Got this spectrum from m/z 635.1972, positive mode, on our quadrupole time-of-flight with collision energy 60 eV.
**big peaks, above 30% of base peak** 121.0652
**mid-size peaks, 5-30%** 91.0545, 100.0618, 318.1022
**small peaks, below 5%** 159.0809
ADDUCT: [2M+H]+
NEUTRAL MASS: 317.0946
FORMULA: C14H15N5O2S
FRAGMENTS: 318.1022 C14H16N5O2S+; 121.0652 C8H9O+; 91.0545 C7H7+
SMILES: COc1cccc(CSCc2cc(=O)n3nc(N)[nH]c3n2)c1
